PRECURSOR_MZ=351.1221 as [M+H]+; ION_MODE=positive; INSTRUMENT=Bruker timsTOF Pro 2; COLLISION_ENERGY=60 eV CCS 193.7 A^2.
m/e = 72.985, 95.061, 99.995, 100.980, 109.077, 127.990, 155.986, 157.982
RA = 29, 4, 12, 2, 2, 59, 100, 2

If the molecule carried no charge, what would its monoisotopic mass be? 350.1146. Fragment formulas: 155.986 C6H3ClNO2+, 127.990 C5H3ClNO+, 99.995 C4H3ClN+. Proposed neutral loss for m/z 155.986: C10H17N3O. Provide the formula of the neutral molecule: C16H19ClN4O3. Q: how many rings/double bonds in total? 9. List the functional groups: amide; pyridine; pyrazole; aryl chloride. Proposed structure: CCOc1ncc(C(=O)NC2CCOC2c2cnn(C)c2)cc1Cl. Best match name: 5-chloro-6-ethoxy-N-[(2R,3S)-2-(1-methyl-1H-pyrazol-4-yl)oxolan-3-yl]pyridine-3-carboxamide.
